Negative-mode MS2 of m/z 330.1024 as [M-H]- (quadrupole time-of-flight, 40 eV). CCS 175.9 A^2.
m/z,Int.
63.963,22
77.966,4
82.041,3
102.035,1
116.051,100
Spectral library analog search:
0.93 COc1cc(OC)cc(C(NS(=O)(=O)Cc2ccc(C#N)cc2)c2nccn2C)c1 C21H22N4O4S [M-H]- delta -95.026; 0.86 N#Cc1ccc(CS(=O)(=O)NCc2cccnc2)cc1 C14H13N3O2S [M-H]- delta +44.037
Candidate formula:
C15H17N5O2S
Anyone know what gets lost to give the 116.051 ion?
C7H10N4O2S
What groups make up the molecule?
nitrile; sulfonamide; benzene ring
Compound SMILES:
Cc1nc2n(n1)CCCC2NS(=O)(=O)Cc1cccc(C#N)c1
